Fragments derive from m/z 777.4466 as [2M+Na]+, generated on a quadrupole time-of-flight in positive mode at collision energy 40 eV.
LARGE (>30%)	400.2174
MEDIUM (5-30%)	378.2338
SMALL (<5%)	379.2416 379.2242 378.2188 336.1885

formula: C21H29F2N3O
name: N-[2,6-bis(propan-2-yl)phenyl]-4-(difluoromethyl)-1-(2-methylpropyl)-1H-pyrazole-3-carboxamide
smiles: CC(C)Cn1cc(C(F)F)c(C(=O)Nc2c(C(C)C)cccc2C(C)C)n1
